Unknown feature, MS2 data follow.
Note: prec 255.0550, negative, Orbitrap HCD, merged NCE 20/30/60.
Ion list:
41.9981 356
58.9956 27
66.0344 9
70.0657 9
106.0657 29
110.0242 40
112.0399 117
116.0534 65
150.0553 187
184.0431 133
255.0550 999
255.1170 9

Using [M-H]-, the arithmetic 255.0550 + 1.0073 gives 256.0623 Da for M.
Candidate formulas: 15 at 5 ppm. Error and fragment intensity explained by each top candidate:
C6H10F2N4O5 +1.4 ppm, 77%
C9H12N4O3S -2.9 ppm, 100%
C11H13ClN2O3 +3.1 ppm, 77%
C10H13N2O4P +3.8 ppm, 77%
The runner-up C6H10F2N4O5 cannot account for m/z 116.0534, which C9H12N4O3S explains as C5H10NS-.
The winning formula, C9H12N4O3S, shows a -2.9 ppm deviation and RDBE 6.
Main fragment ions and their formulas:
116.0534 C5H10NS-, loss of C4HN3O3
41.9981 CNO-, loss of C8H11N3O2S; cyanate
Annotation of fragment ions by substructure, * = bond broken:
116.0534 *N1CCCSCC1
What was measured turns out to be O=C(c1n[nH]c(=O)[nH]c1=O)N1CCCSCC1, i.e. C9H12N4O3S.
